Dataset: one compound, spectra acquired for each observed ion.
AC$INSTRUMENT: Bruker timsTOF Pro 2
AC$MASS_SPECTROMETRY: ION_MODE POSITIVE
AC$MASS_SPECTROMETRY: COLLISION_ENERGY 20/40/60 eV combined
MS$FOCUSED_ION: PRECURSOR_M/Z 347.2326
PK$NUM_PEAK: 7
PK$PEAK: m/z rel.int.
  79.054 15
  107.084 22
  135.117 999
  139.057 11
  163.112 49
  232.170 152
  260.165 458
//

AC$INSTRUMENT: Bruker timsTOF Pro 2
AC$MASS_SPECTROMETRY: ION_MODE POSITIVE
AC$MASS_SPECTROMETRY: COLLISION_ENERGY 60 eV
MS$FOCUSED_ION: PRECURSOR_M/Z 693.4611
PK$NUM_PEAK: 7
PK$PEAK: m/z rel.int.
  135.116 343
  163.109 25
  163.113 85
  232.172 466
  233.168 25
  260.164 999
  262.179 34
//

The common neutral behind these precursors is 346.2253 from 347.2326 as [M+H]+, 346.2269 from 693.4611 as [2M+H]+.
{"formula": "C20H30N2O3", "fragments": "from the [M+H]+ precursor, 260.165 C16H22NO2+, 232.170 C15H22NO+, 163.112 C11H15O+, 135.117 C10H15+", "smiles": "O=C(C1CCCN1C(=O)C12CC3CC(CC(C3)C1)C2)N1CCC(O)C1"}
